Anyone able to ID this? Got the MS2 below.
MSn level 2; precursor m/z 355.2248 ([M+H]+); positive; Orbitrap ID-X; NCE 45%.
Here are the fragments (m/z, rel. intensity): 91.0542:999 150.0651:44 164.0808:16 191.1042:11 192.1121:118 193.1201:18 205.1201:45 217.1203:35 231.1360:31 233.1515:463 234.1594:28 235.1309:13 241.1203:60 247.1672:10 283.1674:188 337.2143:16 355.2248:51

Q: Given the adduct [M+H]+, what is the neutral mass? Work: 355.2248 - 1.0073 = 354.2175 Da.
Taking C19H26N6O from the 19 candidates at 5 ppm (+2.0 ppm error, RDBE 10).
How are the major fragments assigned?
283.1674 C15H19N6+, loss of C4H8O
241.1203 C12H13N6+, loss of C7H14O
233.1515 C11H17N6+, loss of C8H10O
205.1201 C9H13N6+, loss of C10H14O
91.0542 C7H7+, loss of C12H20N6O; benzyl/tropylium
Portions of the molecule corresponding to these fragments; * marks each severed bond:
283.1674 *Nc1nc(NCc2ccccc2)c2ncn(CCC)c2n1
241.1203 *Nc1nc(NCc2ccccc2)c2ncn(*)c2n1
233.1515 *Nc1nc(NC(*)CC)nc2c1ncn2CCC
205.1201 *CNc1nc(N*)nc2c1ncn2CCC
Top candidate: Ca2+ channel agonist 1, C19H26N6O, SMILES CCCn1cnc2c(NCc3ccccc3)nc(NC(CC)CO)nc21
